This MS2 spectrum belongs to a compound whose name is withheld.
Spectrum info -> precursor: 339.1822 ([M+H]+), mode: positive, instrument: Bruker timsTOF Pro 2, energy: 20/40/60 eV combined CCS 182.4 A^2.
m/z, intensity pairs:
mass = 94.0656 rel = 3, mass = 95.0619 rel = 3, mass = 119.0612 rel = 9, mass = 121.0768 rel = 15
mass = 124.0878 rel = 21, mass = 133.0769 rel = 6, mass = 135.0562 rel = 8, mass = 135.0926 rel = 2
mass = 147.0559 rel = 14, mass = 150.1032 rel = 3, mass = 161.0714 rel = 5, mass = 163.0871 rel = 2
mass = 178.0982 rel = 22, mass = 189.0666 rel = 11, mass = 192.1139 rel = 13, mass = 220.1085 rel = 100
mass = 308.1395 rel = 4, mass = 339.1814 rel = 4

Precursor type [M+H]+; M(neutral) = 339.1822 - 1.0073 = 338.1749 Da.
Got 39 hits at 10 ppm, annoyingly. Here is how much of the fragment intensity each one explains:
C19H22N4O2 +1.9 ppm, 100%
C14H23ClN8 +4.4 ppm, 100%
C12H19FN10O +6.5 ppm, 100%
Peak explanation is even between C19H22N4O2 and C14H23ClN8. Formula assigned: C19H22N4O2 (+1.9 ppm, RDBE 11).
Sub-formulas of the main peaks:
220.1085 C11H14N3O2+, loss of C8H9N
192.1139 C10H14N3O+, loss of C9H9NO
189.0666 C10H9N2O2+, loss of C9H14N2
178.0982 C9H12N3O+, loss of C10H11NO
147.0559 C8H7N2O+, loss of C11H16N2O
124.0878 C6H10N3+, loss of C13H13NO2
121.0768 C7H9N2+, loss of C12H14N2O2
All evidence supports C19H22N4O2 with the connectivity n1(C)cc(C2C(C(=O)N3Cc4ccccc4C3)CCC(=O)N2C)cn1.
